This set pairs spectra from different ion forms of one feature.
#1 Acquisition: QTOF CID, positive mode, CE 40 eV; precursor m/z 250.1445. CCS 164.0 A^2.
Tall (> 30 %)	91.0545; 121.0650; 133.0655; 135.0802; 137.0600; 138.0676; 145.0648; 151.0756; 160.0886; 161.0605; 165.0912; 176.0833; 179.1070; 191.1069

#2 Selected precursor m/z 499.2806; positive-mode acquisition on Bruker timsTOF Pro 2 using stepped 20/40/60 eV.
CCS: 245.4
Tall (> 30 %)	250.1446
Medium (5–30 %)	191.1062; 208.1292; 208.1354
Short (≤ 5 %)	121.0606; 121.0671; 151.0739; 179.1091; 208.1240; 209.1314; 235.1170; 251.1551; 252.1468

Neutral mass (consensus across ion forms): 249.1372 from 250.1445 as [M+H]+; 249.1367 from 499.2806 as [2M+H]+
1. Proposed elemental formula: C14H19NO3
2. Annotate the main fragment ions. from the [2M+H]+ precursor, 250.1446 C14H20NO3+; 208.1354 C12H18NO2+; 179.1091 C11H15O2+
3. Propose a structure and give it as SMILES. COc1cc(OC)cc(C2CCN(C(C)=O)C2)c1
